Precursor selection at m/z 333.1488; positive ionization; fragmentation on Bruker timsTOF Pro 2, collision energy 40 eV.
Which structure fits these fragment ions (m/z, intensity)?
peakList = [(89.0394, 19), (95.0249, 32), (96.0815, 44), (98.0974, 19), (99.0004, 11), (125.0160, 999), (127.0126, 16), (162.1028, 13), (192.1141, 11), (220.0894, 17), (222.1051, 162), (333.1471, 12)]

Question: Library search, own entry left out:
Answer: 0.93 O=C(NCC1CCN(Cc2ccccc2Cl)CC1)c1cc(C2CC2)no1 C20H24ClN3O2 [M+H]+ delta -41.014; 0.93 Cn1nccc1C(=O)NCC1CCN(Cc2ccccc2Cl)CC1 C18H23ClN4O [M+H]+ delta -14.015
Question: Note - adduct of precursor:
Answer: [M+H]+
Question: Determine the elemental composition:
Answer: C17H21ClN4O
Question: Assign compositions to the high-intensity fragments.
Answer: 222.1051 C13H17ClN+; 125.0160 C7H6Cl+; 96.0815 C6H10N+; 95.0249 C4H3N2O+
Question: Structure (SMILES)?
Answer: O=C(NCC1CCN(Cc2ccccc2Cl)CC1)c1cc[nH]n1
